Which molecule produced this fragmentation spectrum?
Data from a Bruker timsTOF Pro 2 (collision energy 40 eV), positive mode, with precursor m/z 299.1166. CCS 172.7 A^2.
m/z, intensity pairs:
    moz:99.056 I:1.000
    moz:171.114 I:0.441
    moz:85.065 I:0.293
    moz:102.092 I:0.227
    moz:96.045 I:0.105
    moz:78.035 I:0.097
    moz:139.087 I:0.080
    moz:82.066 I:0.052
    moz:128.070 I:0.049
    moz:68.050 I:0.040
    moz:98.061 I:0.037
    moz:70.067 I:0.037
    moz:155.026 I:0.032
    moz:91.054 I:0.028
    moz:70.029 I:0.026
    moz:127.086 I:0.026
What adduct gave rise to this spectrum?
[M+H]+
Monoisotopic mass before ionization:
298.1084
Assign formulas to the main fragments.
171.114 C8H15N2O2+; 99.056 C4H7N2O+; 85.065 C5H9O+
What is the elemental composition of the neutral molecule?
C14H19ClN2O3
What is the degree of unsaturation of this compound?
6
Putative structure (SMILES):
COCC1CN(C(=O)NCCOc2cccc(Cl)c2)C1
What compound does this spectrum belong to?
N-[2-(3-chlorophenoxy)ethyl]-3-(methoxymethyl)azetidine-1-carboxamide
